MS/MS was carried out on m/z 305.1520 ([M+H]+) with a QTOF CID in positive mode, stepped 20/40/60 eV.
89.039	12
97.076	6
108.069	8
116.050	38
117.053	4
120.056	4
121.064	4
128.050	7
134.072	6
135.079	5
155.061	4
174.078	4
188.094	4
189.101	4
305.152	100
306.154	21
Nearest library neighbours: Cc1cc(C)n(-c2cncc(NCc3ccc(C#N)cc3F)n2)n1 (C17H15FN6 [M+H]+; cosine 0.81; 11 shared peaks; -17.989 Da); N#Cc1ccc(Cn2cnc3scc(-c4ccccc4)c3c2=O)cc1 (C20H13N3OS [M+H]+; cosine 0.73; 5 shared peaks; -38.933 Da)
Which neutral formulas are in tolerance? C16H20F4O (-1.0 ppm), C17H16N6 (+3.5 ppm), C8H19F3N6O3 (-7.7 ppm), C18H21FO3 (-9.0 ppm), C10H23ClF2N4O2 (-10.0 ppm); 31 CHNOPSFCl formulas within 10 ppm
State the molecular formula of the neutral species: C17H16N6
Major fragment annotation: 188.094 C9H10N5+; 174.078 C8H8N5+; 116.050 C8H6N+; 97.076 C5H9N2+; 89.039 C7H5+
Substructures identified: nitrile; benzene ring; pyrazole
Give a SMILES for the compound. Cc1cc(C)n(-c2cncc(NCc3ccc(C#N)cc3)n2)n1
